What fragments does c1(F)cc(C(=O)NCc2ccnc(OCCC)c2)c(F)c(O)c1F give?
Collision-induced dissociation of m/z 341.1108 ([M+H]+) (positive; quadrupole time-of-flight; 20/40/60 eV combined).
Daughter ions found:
Faint: 125.071 [C6H9N2O+]
Moderate: 80.050 [C5H6N+]; 108.045 [C6H6NO+]; 119.011 [C5H2F3+]; 147.006 [C6H2F3O+]; 341.111 [C16H16F3N2O3+]
Intense: 175.001 [C7H2F3O2+]; 299.064 [C13H10F3N2O3+]
